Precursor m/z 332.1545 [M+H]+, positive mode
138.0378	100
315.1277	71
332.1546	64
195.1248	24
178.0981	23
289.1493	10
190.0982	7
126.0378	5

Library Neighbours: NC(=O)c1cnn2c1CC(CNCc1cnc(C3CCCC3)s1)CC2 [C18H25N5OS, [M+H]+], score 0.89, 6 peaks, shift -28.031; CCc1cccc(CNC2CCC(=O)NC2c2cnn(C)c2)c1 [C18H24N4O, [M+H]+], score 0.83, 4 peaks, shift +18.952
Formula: C16H21N5OS
Smiles: NC(=O)c1cnn2c1CC(CNCc1nc3c(s1)CCC3)CC2
Instrument: Bruker timsTOF Pro 2
Collision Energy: 20 eV
Ccs: 177.5
